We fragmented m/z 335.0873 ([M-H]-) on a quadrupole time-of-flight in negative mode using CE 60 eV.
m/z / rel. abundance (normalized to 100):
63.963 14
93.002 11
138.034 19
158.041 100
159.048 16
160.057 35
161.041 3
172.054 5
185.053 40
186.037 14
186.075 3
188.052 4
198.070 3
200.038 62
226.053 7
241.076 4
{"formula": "C16H17FN2O3S", "groups": "amide; benzene ring; aryl fluoride", "smiles": "CCS(=O)(=O)C1CN(C(=O)c2c[nH]cc2-c2ccc(F)cc2)C1"}
